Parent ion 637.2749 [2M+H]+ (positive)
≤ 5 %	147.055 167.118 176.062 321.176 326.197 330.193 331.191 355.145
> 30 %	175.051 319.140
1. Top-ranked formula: C15H18N4O4
2. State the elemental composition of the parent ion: C30H37N8O8+
3. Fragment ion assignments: 319.140 C15H19N4O4+, 175.051 C9H7N2O2+
4. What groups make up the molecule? amide; morpholine; furan; pyrazole
5. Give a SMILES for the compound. CNC(=O)C1CN(C(=O)c2cn(C)nc2-c2ccoc2)CCO1
6. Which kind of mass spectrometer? Bruker timsTOF Pro 2
7. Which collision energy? 20/40/60 eV combined
8. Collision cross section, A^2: 241.2
